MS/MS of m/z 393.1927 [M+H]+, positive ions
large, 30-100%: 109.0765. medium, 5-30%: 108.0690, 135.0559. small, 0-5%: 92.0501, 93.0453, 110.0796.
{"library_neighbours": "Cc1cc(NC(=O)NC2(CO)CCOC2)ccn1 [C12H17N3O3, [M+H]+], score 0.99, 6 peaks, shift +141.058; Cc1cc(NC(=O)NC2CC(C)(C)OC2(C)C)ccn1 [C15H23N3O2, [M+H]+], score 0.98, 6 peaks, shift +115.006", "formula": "C22H24N4O3", "smiles": "CCCOc1ccc(Oc2ncccc2CNC(=O)Nc2ccncc2C)cc1", "instrument": "Bruker timsTOF Pro 2", "collision_energy": "60 eV", "ccs": "198.7"}
